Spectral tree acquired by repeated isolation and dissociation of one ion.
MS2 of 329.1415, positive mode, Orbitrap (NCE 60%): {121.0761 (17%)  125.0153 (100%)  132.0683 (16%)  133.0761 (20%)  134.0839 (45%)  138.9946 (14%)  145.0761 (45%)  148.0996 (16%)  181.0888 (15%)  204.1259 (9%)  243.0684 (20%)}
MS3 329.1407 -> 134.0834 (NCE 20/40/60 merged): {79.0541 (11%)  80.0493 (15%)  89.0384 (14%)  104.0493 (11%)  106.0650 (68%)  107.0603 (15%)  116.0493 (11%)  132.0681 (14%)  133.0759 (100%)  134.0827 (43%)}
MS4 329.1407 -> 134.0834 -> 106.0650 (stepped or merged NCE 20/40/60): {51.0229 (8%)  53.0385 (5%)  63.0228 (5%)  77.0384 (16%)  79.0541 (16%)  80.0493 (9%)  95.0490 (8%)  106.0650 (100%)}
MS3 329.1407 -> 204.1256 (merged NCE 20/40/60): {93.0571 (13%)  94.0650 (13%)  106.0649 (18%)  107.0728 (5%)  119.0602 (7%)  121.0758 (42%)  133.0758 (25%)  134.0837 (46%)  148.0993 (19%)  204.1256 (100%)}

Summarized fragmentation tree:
C19H22ClN2O+ -(C11H12ClO)-> C8H10N2+ -(CH2N)-> C7H8N+
C19H22ClN2O+ -(C7H6Cl)-> C12H16N2O+
- Adduct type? [M+H]+
- Which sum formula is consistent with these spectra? C19H21ClN2O
- Report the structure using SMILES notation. CC1CCN(c2cc(N)cc(C(=O)c3ccc(Cl)cc3)c2)CC1
